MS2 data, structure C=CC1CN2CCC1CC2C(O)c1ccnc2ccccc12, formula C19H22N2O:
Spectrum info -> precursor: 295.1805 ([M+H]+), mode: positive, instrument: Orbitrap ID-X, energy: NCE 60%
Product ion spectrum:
44.0494 (19), 53.0384 (16), 55.0541 (18), 67.0540 (25), 79.0540 (100), 80.0493 (15), 81.0697 (99), 82.0649 (21), 91.0540 (11), 108.0806 (12), 130.0650 (37), 134.0963 (12), 142.0651 (37), 143.0729 (20), 144.0808 (11), 154.0651 (27), 156.0808 (36), 167.0731 (19), 168.0809 (35), 180.0810 (17)
